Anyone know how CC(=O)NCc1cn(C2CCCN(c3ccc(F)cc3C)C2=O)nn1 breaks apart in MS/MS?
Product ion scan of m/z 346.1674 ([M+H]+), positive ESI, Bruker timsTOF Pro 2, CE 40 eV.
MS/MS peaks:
```
68.0500|3.8
70.0657|4.0
79.0548|5.1
80.0498|14.0
96.0452|39.0
106.0660|17.4
108.0817|21.3
109.0457|4.8
123.0926|6.6
136.0566|14.9
138.0723|57.8
176.0875|3.7
178.1035|100.0
188.0876|4.3
193.1137|4.3
205.1139|7.7
206.0979|27.7
231.1296|7.3
249.1406|3.6
259.1253|7.4
```
Ion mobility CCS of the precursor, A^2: 184.6
